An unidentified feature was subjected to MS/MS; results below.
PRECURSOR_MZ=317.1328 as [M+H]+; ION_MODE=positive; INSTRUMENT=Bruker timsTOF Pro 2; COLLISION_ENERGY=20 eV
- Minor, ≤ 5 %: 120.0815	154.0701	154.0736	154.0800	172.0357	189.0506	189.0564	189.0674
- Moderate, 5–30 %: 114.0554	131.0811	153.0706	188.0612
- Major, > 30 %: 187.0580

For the [M+H]+ case the neutral comes to 317.1328 - 1.0073 = 316.1255 Da.
Entry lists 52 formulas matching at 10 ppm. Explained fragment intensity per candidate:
C8H22FN6O2PS +2.7 ppm, 99%
C17H20N2O2S +3.1 ppm, 99%
C10H23ClFN4O2P +7.6 ppm, 95%
Equal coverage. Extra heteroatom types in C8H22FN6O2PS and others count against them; C17H20N2O2S stands (+3.1 ppm, RDBE 9).
The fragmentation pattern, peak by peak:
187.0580 C12H11S+, loss of C5H10N2O2
131.0811 C5H11N2O2+, loss of C12H10S
114.0554 C5H8NO2+, loss of C12H13NS
Fragments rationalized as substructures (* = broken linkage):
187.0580 *C(Cc1ccccc1)c1cccs1
131.0811 *NC(=O)CCNC(C)=O
114.0554 *C(=O)CCNC(C)=O
Structure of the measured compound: 3-acetamido-N-[2-phenyl-1-(thiophen-2-yl)ethyl]propanamide, C17H20N2O2S, CC(=O)NCCC(=O)NC(Cc1ccccc1)c1cccs1.
